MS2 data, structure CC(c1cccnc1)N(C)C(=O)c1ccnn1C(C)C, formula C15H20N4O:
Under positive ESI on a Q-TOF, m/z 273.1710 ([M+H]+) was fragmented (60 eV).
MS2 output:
**BIG PEAKS [> 30 %]** 95.025 [C4H3N2O+]; 106.066 [C7H8N+]
**MID-SIZE PEAKS [5–30 %]** 80.050 [C5H6N+]; 78.035 [C5H4N+]; 77.039 [C6H5+]; 93.059 [C6H7N+]; 108.057 [C5H6N3+]
**SMALL PEAKS [≤ 5 %]** 79.055; 121.077 [C7H9N2+]; 108.081 [C7H10N+]; 104.050 [C7H6N+]
Collision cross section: 169.9
